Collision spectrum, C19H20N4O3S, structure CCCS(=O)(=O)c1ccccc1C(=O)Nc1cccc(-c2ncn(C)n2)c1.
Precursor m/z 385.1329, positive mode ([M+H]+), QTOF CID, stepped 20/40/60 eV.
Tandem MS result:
{"data": [[168.9967, 1.000], [211.0437, 0.790], [104.0264, 0.073], [385.1345, 0.067], [97.0114, 0.030], [113.0064, 0.024], [121.0296, 0.022], [141.0013, 0.020]]}
